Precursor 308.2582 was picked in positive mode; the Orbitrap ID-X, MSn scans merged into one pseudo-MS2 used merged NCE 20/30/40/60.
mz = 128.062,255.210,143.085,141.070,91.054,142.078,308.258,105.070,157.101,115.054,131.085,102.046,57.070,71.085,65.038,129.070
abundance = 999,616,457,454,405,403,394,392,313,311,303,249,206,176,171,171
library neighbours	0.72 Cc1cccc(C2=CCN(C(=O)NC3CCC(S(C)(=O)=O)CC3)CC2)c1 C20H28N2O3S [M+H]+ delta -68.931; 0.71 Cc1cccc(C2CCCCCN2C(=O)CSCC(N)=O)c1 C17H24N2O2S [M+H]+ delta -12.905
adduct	[M+H]+
neutral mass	307.2511
candidate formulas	C19H33NO2 (-0.7 ppm), C14H34ClN5 (+2.1 ppm), C12H33N7S (-2.9 ppm), C12H30FN7O (+4.4 ppm), C16H34FNO3 (-4.4 ppm)
formula	C19H33NO2
fragments	255.210 C19H27+, 143.085 C11H11+, 142.078 C11H10+, 141.070 C11H9+, 91.054 C7H7+
diagnostic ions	91.054 = benzyl/tropylium; 57.070 = butyl cation
smiles	CCCCCCCCc1ccc(CCC(N)(CO)CO)cc1
name	Fingolimod
